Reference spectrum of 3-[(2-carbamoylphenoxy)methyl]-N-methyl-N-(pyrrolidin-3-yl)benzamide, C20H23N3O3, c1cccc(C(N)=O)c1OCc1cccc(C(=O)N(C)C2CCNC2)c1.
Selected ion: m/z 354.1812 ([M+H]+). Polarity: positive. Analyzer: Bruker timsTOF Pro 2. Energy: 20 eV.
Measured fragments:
strong (>30%): 217.134 354.182
medium (5-30%): 119.050 337.156 150.092 234.160
weak (<5%): 311.176 254.081
Collision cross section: 178.5
